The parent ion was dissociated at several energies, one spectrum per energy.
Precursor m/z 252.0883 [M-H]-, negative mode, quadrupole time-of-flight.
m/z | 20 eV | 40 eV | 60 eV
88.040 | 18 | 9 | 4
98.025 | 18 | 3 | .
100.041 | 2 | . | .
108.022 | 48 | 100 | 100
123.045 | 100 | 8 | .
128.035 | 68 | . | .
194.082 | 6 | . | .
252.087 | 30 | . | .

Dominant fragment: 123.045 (C7H7O2-) at low energy, 108.022 (C6H4O2-) at high energy.
fragments	128.035 C5H6NO3-; 123.045 C7H7O2-; 108.022 C6H4O2-; 98.025 C4H4NO2-; 88.040 C3H6NO2-
formula	C12H15NO5
name	2-[2-(2-methoxyphenoxy)acetamido]propanoic acid
smiles	COc1ccccc1OCC(=O)NC(C)C(=O)O
